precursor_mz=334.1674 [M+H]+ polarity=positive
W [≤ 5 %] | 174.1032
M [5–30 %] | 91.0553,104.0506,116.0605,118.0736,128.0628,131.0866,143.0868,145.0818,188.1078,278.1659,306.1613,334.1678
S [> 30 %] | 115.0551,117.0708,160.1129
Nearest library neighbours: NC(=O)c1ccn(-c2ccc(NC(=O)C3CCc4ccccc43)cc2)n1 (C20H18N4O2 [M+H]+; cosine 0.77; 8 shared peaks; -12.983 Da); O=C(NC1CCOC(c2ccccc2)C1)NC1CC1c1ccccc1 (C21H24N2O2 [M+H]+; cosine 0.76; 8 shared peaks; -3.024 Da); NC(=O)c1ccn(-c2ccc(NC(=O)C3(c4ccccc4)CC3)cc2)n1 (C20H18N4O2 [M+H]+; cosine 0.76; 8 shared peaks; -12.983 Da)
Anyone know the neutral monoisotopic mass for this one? 333.1590
What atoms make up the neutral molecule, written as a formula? C19H19N5O
Main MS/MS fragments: 160.1129 C11H14N+; 117.0708 C9H9+; 115.0551 C9H7+
Which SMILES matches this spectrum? CC(C(=O)NCC1Cc2ccccc21)n1nnc(-c2ccccc2)n1
Instrument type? Bruker timsTOF Pro 2
Energy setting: 20/40/60 eV combined
Collision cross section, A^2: 182.2
